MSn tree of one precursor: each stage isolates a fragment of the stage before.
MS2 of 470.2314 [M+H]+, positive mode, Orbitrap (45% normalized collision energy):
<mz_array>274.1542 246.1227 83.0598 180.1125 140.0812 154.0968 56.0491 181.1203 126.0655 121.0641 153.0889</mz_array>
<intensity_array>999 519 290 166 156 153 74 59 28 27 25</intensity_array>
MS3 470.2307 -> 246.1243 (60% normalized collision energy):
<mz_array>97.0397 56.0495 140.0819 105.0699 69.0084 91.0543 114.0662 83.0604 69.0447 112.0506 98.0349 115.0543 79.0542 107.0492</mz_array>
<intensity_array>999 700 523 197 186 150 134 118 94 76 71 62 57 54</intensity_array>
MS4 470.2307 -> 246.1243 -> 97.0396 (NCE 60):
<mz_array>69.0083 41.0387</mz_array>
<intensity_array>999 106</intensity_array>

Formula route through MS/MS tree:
C25H33ClN5O2+ -(C12H17ClN2)-> C13H16N3O2+ -(C9H11NO)-> C4H5N2O+
Q: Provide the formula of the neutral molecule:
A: C25H32ClN5O2
Q: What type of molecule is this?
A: Diazinanes / Piperazines
Q: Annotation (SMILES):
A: CCc1nn(CCCN2CCN(c3cccc(Cl)c3)CC2)c(=O)n1CCOc1ccccc1
Q: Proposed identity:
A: nefazodone
